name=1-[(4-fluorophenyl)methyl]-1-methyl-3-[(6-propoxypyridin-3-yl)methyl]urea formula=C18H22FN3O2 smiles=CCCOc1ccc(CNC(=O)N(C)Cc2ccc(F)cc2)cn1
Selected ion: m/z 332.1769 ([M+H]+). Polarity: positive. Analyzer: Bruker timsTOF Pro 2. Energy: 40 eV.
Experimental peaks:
[151.051, 100] | [133.040, 11] | [109.046, 11] | [108.045, 2]
